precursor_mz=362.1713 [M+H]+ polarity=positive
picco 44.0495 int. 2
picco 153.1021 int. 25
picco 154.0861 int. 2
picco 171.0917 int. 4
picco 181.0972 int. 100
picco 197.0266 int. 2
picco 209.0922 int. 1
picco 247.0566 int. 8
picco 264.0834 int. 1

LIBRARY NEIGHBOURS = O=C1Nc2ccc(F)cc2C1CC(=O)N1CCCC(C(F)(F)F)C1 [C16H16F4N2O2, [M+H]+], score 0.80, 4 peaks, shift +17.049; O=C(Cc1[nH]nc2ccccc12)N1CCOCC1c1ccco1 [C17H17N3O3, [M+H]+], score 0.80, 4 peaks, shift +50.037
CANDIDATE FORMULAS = C10H25ClFN7O4 (-0.1 ppm), C18H23N3O5 (+0.7 ppm), C11H23N9O3S (-1.2 ppm), C13H24ClF4N5 (-4.5 ppm); 33 CHNOPSFCl formulas within 5 ppm
FORMULA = C18H23N3O5
FRAGMENTS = 181.0972 C9H13N2O2+, 153.1021 C8H13N2O+
SMILES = COc1ccc(NC(=O)C(C)N2C(=O)NC3(CCCC3)C2=O)cc1OC
INSTRUMENT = Orbitrap ID-X
COLLISION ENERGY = NCE 30%
